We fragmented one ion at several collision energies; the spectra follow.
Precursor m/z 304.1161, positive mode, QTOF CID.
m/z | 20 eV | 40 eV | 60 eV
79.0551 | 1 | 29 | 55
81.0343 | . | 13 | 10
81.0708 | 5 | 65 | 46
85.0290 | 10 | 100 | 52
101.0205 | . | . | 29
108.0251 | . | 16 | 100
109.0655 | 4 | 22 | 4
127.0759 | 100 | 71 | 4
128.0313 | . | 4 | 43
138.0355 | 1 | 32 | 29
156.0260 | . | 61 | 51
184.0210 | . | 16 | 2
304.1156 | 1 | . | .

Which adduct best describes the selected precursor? [M+H]+. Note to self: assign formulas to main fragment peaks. 184.0210 C8H4F2NO2+, 156.0260 C7H4F2NO+, 138.0355 C7H5FNO+, 127.0759 C7H11O2+, 85.0290 C4H5O2+, 81.0708 C6H9+. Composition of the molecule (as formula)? C14H16F3NO3. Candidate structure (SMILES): O=C(CCC1CCCO1)Nc1ccc(F)cc1OC(F)F.
